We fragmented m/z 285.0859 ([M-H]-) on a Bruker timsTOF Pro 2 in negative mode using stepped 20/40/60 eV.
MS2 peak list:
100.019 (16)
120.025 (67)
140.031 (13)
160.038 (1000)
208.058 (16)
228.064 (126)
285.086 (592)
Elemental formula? C13H13F3N2O2. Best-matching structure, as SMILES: CNC(=O)C1(C(=O)Nc2cccc(C(F)(F)F)c2)CC1.
